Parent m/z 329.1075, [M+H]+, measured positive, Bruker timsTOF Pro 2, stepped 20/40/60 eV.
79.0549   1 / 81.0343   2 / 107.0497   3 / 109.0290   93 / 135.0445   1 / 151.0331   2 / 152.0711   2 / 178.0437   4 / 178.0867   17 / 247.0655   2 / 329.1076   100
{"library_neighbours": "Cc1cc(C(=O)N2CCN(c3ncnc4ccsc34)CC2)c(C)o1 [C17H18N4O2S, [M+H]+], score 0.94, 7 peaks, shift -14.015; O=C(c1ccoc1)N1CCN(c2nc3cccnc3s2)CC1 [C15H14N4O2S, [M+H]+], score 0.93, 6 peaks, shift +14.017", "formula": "C16H16N4O2S", "precursor_ion": "C16H17N4O2S+", "fragments": "178.0867 C10H12NO2+, 178.0437 C8H8N3S+, 109.0290 C6H5O2+", "smiles": "Cc1ccoc1C(=O)N1CCN(c2nc3cccnc3s2)CC1"}
